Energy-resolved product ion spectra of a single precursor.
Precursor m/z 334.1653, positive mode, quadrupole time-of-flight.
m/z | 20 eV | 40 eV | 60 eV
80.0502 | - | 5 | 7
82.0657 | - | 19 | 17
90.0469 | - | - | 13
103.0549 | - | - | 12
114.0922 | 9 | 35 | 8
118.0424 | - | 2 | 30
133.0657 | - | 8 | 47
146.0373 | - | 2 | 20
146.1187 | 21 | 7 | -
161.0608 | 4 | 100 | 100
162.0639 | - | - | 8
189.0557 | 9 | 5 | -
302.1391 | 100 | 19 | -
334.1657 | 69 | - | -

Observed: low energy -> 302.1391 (C17H20NO4+) base peak; high energy -> 161.0608 (C10H9O2+) base peak.
Adduct	[M+H]+
Fragments	302.1391 C17H20NO4+, 161.0608 C10H9O2+, 146.1187 C7H16NO2+, 146.0373 C9H6O2+, 133.0657 C9H9O+, 118.0424 C8H6O+, 114.0922 C6H12NO+, 103.0549 C8H7+
Formula	C18H23NO5
Smiles	COCC1CC(OC)CN1C(=O)Cc1coc2cc(OC)ccc12
Name	2-(6-methoxy-1-benzofuran-3-yl)-1-[(2S,4S)-4-methoxy-2-(methoxymethyl)pyrrolidin-1-yl]ethan-1-one
